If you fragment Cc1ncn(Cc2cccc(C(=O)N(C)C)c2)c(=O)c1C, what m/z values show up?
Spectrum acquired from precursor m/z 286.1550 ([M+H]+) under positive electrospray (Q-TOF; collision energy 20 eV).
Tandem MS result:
286.156=385[C16H20N3O2+] 241.098=423[C14H13N2O2+] 162.092=1000[C10H12NO+] 119.050=747[C8H7O+] 91.055=31[C7H7+]
CCS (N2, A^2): 174.1
